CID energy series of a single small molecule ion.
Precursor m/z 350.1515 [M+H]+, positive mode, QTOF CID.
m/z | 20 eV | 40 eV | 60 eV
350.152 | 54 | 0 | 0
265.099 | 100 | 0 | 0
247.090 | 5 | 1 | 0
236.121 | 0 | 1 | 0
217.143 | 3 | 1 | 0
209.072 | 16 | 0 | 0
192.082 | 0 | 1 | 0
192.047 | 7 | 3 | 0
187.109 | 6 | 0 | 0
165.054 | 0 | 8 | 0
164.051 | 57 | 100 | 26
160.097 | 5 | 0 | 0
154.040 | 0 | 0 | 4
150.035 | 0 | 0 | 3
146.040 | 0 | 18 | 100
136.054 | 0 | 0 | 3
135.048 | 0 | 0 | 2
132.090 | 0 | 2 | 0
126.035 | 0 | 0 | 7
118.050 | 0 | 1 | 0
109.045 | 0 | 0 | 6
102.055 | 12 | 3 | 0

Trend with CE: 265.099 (C13H14FN2O3+) dominant early, 146.040 (C9H5FN+) dominant late.
1. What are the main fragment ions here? 265.099 C13H14FN2O3+; 209.072 C10H10FN2O2+; 164.051 C9H7FNO+; 146.040 C9H5FN+; 102.055 C4H8NO2+
2. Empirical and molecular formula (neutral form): C17H20FN3O4
3. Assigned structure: CC(C)NC(=O)OC1CN(C(=O)C2CC(=O)Nc3cc(F)ccc32)C1
